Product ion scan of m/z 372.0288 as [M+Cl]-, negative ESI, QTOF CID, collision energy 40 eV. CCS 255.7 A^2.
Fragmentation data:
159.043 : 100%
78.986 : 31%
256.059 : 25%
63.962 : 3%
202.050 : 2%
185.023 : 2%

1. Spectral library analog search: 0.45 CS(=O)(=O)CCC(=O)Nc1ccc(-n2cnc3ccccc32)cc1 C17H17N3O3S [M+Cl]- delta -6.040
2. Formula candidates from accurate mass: C13H14F3NO4S (-0.5 ppm), C11H8FN7O5 (+6.8 ppm), C18H12ClN3O2 (-7.1 ppm); 95 CHNOPSFCl formulas within 10 ppm
3. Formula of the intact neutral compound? C13H14F3NO4S
4. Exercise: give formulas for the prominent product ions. 256.059 C12H9F3NO2-; 159.043 C8H6F3-; 78.986 CH3O2S-
5. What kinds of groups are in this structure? amide; sulfone; alcohol; benzene ring; trifluoromethyl
6. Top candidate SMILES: OC1CS(=O)(=O)CC1NC(=O)Cc1ccc(C(F)(F)F)cc1
